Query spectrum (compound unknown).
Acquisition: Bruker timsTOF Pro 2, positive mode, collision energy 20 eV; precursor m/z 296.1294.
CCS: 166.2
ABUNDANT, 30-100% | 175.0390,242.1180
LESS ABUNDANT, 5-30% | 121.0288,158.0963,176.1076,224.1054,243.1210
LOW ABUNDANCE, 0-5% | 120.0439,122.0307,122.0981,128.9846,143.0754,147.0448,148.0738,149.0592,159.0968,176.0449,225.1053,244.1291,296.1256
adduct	[M+H-NH3]+
neutral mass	312.1474
formula	C18H20N2O3
smiles	CCc1ccccc1NC(=O)CCOc1ccccc1C(N)=O
